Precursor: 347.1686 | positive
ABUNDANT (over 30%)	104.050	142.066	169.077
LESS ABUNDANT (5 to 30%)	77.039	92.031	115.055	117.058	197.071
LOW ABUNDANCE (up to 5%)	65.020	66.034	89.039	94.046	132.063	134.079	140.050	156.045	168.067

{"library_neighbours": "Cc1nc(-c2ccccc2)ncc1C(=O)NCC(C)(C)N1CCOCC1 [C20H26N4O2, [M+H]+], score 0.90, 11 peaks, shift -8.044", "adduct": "[M+H]+", "neutral_mass": "346.1605", "formula": "C18H20F2N4O", "precursor_ion": "C18H21F2N4O+", "smiles": "Cc1nc(-c2ccccc2)ncc1C(=O)NC1CCN(CC(F)F)C1", "instrument": "Bruker timsTOF Pro 2", "collision_energy": "60 eV", "ccs": "187.8"}
